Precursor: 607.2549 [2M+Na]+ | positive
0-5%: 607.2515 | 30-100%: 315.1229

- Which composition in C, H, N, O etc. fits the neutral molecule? C17H16N4O
- What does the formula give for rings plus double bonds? 12
- Instrument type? Bruker timsTOF Pro 2
- Which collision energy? 20 eV
- Collision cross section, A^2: 291.8
